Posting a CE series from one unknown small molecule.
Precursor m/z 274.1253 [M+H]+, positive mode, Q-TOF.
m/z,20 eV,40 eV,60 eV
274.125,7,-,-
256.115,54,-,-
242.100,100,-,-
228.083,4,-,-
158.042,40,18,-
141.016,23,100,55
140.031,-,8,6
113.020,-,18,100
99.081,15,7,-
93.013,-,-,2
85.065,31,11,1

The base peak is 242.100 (C12H14F2NO2+) when the collision energy is low and 113.020 (C6H3F2+) when it is high.
1. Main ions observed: 256.115 C13H16F2NO2+; 242.100 C12H14F2NO2+; 158.042 C7H6F2NO+; 141.016 C7H3F2O+; 113.020 C6H3F2+; 99.081 C6H11O+; 85.065 C5H9O+
2. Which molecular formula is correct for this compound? C13H17F2NO3
3. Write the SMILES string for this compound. COCC(C)(CCO)NC(=O)c1ccc(F)c(F)c1
